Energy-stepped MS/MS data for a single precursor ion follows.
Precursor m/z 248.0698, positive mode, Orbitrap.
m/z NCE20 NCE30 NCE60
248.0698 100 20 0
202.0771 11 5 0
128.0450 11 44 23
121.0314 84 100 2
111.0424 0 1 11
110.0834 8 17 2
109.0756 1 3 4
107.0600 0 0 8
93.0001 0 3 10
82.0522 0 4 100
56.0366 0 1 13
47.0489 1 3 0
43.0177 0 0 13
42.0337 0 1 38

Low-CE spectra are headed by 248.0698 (C8H14N3O4S+); high-CE spectra are headed by 82.0522 (C4H6N2+).
ADDUCT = [M+H]+
FRAGMENTS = 202.0771 C8H14N2O2S+; 128.0450 C4H6N3O2+; 121.0314 C4H9O2S+; 111.0424 C4H5N3O+; 110.0834 C6H10N2+; 82.0522 C4H6N2+
FORMULA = C8H13N3O4S
SMILES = CCS(=O)(=O)CCn1c([N+](=O)[O-])cnc1C
NAME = tinidazole
